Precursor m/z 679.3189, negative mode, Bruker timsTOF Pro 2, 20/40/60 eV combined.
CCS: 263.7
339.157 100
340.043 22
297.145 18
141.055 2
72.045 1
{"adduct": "[2M-H]-", "formula": "C16H24N2O6", "smiles": "CC(=O)N(CC(=O)O)CC1CN(C(=O)C2CC3CCC2O3)CCO1"}
